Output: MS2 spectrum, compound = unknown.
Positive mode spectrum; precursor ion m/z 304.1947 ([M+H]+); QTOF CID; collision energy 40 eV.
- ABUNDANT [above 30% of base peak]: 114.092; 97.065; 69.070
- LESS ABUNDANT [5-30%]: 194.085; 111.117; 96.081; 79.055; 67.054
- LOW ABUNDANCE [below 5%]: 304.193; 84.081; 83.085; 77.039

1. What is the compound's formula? C15H29NO3S
2. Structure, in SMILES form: C1CCC(NCC2(S(C)(=O)=O)CCOCC2)C(C)C1C
